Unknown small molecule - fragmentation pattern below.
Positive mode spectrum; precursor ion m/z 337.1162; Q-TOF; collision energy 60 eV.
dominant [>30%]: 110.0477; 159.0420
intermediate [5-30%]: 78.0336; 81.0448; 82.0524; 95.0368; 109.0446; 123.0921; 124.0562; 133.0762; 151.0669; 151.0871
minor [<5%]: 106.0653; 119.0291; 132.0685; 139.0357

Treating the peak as [M+H]+ leaves a neutral of 337.1162 - 1.0073 = 336.1089 Da.
Searched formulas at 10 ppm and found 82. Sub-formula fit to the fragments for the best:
C10H15F3N8S -1.0 ppm, 100%
C17H15F3N2O2 +1.1 ppm, 100%
C12H13FN8O3 -1.6 ppm, 100%
Candidates C17H15F3N2O2 and C10H15F3N8S explain the spectrum equally; C17H15F3N2O2 is correct (+1.1 ppm, RDBE 10).
My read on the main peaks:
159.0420 C8H6F3+, loss of C9H10N2O2
151.0871 C8H11N2O+, loss of C9H5F3O
133.0762 C8H9N2+, loss of C9H7F3O2
110.0477 C5H6N2O+, loss of C12H10F3O
109.0446 C7H6F+, loss of C10H10F2N2O2
95.0368 C5H5NO+, loss of C12H11F3NO
82.0524 C4H6N2+, loss of C13H10F3O2
81.0448 C4H5N2+, loss of C13H11F3O2
78.0336 C5H4N+, loss of C12H12F3NO2
Possible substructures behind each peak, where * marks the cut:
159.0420 *Cc1cccc(C(F)(F)F)c1
151.0871 *N1CC(C)Oc2ncccc21
95.0368 *Oc1ncccc1*
78.0336 *c1cccnc1*
The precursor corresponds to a C17H15F3N2O2 species with structure CC1CN(C(=O)Cc2cccc(C(F)(F)F)c2)c2cccnc2O1.
